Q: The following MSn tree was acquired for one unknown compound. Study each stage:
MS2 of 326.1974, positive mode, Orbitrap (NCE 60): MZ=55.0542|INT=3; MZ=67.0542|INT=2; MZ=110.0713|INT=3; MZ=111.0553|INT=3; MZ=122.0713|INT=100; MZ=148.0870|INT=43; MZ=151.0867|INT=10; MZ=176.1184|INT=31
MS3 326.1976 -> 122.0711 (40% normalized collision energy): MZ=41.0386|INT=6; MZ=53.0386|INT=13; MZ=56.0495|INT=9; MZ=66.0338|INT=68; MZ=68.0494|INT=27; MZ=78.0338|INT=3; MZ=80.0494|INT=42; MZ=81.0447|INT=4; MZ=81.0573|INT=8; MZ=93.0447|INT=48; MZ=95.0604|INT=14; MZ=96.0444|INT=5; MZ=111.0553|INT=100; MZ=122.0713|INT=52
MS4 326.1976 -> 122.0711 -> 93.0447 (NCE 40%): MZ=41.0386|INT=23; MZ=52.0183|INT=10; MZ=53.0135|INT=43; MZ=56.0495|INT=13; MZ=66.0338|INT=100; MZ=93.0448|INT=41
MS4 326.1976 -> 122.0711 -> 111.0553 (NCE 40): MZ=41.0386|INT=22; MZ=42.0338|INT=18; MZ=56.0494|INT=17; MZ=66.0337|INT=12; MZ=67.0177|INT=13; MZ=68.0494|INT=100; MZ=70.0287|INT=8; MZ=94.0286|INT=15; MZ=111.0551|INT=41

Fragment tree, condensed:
C18H24N5O+ -(C12H16N2O)-> C6H8N3+ -(CH3N)-> C5H5N2+
1. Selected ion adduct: [M+H]+
2. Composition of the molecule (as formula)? C18H23N5O
3. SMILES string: C1CCCc2nn(C3CCN(c4nccc(C)n4)CC3)c(=O)cc21
